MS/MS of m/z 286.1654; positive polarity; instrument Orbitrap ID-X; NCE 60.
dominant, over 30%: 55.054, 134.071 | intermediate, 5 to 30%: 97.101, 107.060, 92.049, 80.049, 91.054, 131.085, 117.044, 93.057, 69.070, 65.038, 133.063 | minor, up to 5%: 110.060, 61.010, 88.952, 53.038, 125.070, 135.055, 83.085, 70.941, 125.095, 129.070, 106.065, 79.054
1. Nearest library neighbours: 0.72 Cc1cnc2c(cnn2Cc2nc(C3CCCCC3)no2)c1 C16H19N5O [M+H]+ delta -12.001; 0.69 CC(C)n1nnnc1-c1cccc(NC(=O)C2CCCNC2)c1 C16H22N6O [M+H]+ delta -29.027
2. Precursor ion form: [M+H]+
3. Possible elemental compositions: C11H24FNO6 (-2.3 ppm), C12H25F2NO2S (+2.5 ppm), C15H19N5O (-2.9 ppm); 8 CHNOPSFCl formulas within 5 ppm
4. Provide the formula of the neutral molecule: C15H19N5O
5. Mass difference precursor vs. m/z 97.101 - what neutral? C8H7N5O
6. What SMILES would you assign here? O=C(CC1CCCCC1)Nc1cccc(-n2cnnn2)c1
7. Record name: 2-CYCLOHEXYL-N-[3-(1H-1,2,3,4-TETRAAZOL-1-YL)PHENYL]ACETAMIDE
